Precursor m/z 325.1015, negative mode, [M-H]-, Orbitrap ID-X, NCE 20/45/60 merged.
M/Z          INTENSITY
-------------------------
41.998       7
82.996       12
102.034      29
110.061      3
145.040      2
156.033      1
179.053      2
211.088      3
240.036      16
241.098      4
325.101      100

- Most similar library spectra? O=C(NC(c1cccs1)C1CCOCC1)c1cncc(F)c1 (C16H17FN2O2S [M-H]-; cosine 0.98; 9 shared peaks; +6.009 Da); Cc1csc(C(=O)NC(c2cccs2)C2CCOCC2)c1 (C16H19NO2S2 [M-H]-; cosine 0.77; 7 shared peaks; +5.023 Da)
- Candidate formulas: C18H18N2O2S (-0.4 ppm), C9H20FN6O2PS (-0.7 ppm), C7H18ClF3N6O3 (+2.1 ppm), C14H21ClF2O4 (-2.7 ppm); 32 CHNOPSFCl formulas within 5 ppm
- Proposed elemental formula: C18H18N2O2S
- Top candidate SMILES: N#Cc1cccc(C(=O)NC(c2cccs2)C2CCOCC2)c1
- Name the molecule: 3-cyano-N-[(oxan-4-yl)(thiophen-2-yl)methyl]benzamide
